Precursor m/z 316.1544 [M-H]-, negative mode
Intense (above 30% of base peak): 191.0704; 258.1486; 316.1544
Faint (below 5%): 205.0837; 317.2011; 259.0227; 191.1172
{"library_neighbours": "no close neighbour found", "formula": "C18H23NO4", "fragments": "258.1486 C16H20NO2-, 191.0704 C11H11O3-", "groups": "lactone; amide; benzene ring", "name": "N-cyclopentyl-2-[(4,4-dimethyl-2-oxo-3,4-dihydro-2H-1-benzopyran-6-yl)oxy]acetamide", "smiles": "CC1(C)CC(=O)Oc2ccc(OCC(=O)NC3CCCC3)cc21", "instrument": "Bruker timsTOF Pro 2", "collision_energy": "20 eV", "ccs": "180.2"}
